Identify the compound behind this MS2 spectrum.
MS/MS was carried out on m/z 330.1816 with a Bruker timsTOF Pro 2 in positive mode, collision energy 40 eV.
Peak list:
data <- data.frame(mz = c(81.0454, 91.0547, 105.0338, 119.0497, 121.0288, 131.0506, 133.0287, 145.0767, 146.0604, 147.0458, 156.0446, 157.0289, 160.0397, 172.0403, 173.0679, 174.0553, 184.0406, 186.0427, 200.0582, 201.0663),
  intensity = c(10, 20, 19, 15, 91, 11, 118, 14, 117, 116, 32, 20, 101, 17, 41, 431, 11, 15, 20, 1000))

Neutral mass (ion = [M+H]+): 330.1816 - 1.0073 = 329.1743 Da.
Formula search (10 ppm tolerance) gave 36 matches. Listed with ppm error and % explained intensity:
C9H25FN7O3P +0.8 ppm, 78%
C11H23N9OS -0.9 ppm, 95%
C18H23N3O3 +1.2 ppm, 92%
C13H26F3N3OS -1.7 ppm, 74%
C13H24ClN7O +3.8 ppm, 86%
Equal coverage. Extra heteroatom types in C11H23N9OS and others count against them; C18H23N3O3 stands (+1.2 ppm, RDBE 9).
Interpretation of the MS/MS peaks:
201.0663 C11H9N2O2+, loss of C7H15NO
174.0553 C10H8NO2+, loss of C8H16N2O
160.0397 C9H6NO2+, loss of C9H18N2O
156.0446 C10H6NO+, loss of C8H18N2O2
147.0458 C9H7O2+, loss of C9H17N3O
146.0604 C9H8NO+, loss of C9H16N2O2
133.0287 C8H5O2+, loss of C10H19N3O
121.0288 C7H5O2+, loss of C11H19N3O
Which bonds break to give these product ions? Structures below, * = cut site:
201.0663 *C(=O)c1ccccc1Oc1cnn(C)c1
121.0288 *Oc1ccccc1C(*)=O
Assigned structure COC1CCCN(C(=O)c2ccccc2Oc2cnn(C)c2)CC1; molecular formula C18H23N3O3.
